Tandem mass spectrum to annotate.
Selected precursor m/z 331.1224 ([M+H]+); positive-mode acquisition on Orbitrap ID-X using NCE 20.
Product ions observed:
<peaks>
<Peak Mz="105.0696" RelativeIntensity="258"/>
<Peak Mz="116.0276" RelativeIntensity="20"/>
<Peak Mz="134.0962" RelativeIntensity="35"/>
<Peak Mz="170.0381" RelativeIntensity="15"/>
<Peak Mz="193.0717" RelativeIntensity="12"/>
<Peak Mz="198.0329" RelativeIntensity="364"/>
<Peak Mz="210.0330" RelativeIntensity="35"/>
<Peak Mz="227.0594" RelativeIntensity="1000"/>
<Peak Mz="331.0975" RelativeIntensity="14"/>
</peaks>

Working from [M+H]+: M = 331.1224 - 1.0073 = 330.1151 Da.
Of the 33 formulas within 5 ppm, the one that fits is C16H18N4O2S (+0.2 ppm, RDBE 10).
Interpreting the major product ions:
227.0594 C8H11N4O2S+, loss of C8H8
210.0330 C8H8N3O2S+, loss of C8H11N
198.0329 C7H8N3O2S+, loss of C9H11N
134.0962 C9H12N+, loss of C7H7N3O2S
105.0696 C8H9+, loss of C8H10N4O2S
Candidate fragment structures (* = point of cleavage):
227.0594 *N1CC(C(=O)Nc2nnc(C)s2)CC1=O
210.0330 *CC(CC(*)=O)C(=O)Nc1nnc(C)s1
198.0329 *C(=O)CC(*)C(=O)Nc1nnc(C)s1
134.0962 *CN(*)C(C)c1ccccc1
Spectrum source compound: Cc1nnc(NC(=O)C2CC(=O)N(C(C)c3ccccc3)C2)s1, C16H18N4O2S.
Be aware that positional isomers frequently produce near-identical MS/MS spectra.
